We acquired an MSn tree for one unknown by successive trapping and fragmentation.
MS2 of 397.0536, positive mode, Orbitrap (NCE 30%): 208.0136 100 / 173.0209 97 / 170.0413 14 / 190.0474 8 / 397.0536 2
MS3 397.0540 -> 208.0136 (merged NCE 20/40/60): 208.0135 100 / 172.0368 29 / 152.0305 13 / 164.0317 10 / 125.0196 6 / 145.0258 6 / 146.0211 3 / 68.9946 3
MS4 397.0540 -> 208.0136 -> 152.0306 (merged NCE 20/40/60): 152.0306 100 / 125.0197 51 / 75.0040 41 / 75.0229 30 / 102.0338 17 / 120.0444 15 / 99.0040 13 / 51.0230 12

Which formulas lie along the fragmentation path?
C16H12ClF6N2O+ -(C8H6F3NO)-> C8H6ClF3N+ -(ClFH2)-> C8H4F2N+
adduct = [M+H]+
formula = C16H11ClF6N2O
name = Fluopyram
smiles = c1c(C(F)(F)F)cnc(CCNC(=O)c2ccccc2C(F)(F)F)c1Cl
